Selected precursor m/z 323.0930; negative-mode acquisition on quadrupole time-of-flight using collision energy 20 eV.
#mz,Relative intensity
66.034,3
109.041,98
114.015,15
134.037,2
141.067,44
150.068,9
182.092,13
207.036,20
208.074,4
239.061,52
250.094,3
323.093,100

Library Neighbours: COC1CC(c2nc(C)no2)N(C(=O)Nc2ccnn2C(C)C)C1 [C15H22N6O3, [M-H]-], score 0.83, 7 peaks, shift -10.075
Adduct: [M-H]-
Candidate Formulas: C12H16N6O3S (-0.6 ppm), C12H13F5N4O (-2.1 ppm), C17H21FOS2 (-4.7 ppm), C14H22F2O2S2 (-8.2 ppm); 74 CHNOPSFCl formulas within 10 ppm
Formula: C12H16N6O3S
Fragments: 239.061 C9H11N4O2S-; 207.036 C8H7N4OS-; 141.067 C6H9N2O2-; 114.015 C3H4N3S-; 109.041 C5H5N2O-
Rdbe: 8
Smiles: COC1CC(c2nc(C)no2)N(C(=O)Nc2nnc(C)s2)C1
